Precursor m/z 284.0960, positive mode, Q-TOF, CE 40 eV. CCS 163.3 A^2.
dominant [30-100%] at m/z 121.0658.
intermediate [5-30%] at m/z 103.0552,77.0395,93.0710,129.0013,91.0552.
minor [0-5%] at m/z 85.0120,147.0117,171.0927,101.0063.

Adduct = [M+H]+
Candidate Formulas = C10H18FNO5S (-0.9 ppm), C14H13N5S (-1.6 ppm), C13H17NO4S (+3.2 ppm), C11H20ClFNO2P (-6.0 ppm), C10H21NO4S2 (-8.7 ppm); 25 CHNOPSFCl formulas within 10 ppm
Formula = C13H17NO4S
Fragments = 147.0117 C5H7O3S+; 129.0013 C5H5O2S+; 121.0658 C8H9O+; 103.0552 C8H7+; 93.0710 C7H9+; 91.0552 C7H7+; 77.0395 C6H5+
Diagnostic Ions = 91.0552 = benzyl/tropylium, 77.0395 = phenyl
Smiles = C1CC(C(=O)NCCc2ccccc2O)CS1(=O)=O
